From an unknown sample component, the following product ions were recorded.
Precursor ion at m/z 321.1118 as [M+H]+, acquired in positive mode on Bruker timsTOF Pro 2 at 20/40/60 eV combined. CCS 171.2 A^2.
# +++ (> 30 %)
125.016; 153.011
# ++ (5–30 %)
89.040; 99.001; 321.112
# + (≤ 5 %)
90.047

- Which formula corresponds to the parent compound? C15H17ClN4O2
- Structure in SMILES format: Cc1ccc(C(=O)N2CCC(n3cn[nH]c3=O)CC2)c(Cl)c1
- Proposed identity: 4-[1-(2-chloro-4-methylbenzoyl)piperidin-4-yl]-4,5-dihydro-1H-1,2,4-triazol-5-one
